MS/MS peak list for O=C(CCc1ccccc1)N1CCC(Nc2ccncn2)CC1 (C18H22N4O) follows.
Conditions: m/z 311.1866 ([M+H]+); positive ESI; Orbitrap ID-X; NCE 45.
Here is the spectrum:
BEGIN PEAKS
311.187 | 7 (C18H23N4O+)
216.138 | 3 (C14H18NO+)
179.129 | 9 (C9H15N4+)
108.055 | 4 (C5H6N3+)
105.069 | 19 (C8H9+)
96.055 | 50 (C4H6N3+)
84.080 | 100 (C5H10N+)
56.049 | 10 (C3H6N+)
55.054 | 4 (C4H7+)
END PEAKS
